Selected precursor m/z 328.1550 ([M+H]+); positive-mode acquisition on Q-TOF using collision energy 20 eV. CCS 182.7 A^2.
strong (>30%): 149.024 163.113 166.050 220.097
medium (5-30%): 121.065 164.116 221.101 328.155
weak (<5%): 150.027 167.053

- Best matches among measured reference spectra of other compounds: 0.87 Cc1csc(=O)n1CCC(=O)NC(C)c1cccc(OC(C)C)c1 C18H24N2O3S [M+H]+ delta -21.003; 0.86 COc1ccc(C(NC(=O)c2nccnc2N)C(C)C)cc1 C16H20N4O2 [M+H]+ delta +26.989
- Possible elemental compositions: C19H21NO4 (+2.0 ppm), C20H17N5 (-2.1 ppm), C9H22FN7O3S (-3.6 ppm), C13H22N5O3P (+5.2 ppm); 38 CHNOPSFCl formulas within 10 ppm
- What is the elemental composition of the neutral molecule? C19H21NO4
- Rings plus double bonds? 10
- Proposed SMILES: C(C)(C)(CNC(=O)c1ccc(C(=O)O)cc1)c1ccc(OC)cc1
